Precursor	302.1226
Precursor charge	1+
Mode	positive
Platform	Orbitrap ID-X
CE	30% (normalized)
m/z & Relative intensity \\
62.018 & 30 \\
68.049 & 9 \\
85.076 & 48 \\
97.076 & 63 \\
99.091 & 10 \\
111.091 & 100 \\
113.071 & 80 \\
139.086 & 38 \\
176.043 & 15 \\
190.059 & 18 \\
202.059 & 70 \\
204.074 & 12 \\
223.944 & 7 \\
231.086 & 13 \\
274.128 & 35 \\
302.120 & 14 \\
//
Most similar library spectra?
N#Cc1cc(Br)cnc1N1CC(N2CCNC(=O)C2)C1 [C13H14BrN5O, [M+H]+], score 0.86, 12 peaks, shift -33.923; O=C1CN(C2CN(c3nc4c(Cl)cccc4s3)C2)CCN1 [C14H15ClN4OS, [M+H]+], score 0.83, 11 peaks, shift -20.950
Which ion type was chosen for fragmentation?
[M+H]+
Elemental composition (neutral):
C12H14F3N5O
Label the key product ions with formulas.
202.059 C8H7F3N3+, 113.071 C5H9N2O+, 111.091 C6H11N2+, 97.076 C5H9N2+, 85.076 C4H9N2+
What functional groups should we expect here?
lactam; tertiary amine; piperazine; pyrimidine; trifluoromethyl
Molecular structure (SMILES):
O=C1CN(C2CN(c3nccc(C(F)(F)F)n3)C2)CCN1
